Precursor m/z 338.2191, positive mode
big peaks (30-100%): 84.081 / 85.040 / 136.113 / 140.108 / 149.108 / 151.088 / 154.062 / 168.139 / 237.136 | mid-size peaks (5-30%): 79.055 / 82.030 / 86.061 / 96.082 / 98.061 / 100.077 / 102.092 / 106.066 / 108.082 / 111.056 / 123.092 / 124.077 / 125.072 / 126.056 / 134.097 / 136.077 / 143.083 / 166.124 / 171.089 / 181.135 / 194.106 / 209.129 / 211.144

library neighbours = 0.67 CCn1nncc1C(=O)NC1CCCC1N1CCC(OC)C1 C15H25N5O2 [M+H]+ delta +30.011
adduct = [M+H]+
neutral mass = 337.2114
formula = C16H27N5O3
fragments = 237.136 C11H17N4O2+; 168.139 C10H18NO+; 154.062 C6H8N3O2+; 151.088 C8H11N2O+; 84.081 C5H10N+
groups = amide, methoxy, tertiary amine, pyrrolidine
smiles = COCCn1cc(C(=O)NC2CCCC2N2CCC(OC)C2)nn1
name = 1-(2-methoxyethyl)-N-[(1R,2S)-2-(3-methoxypyrrolidin-1-yl)cyclopentyl]-1H-1,2,3-triazole-4-carboxamide
instrument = Bruker timsTOF Pro 2
collision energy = 40 eV
ccs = 185.0
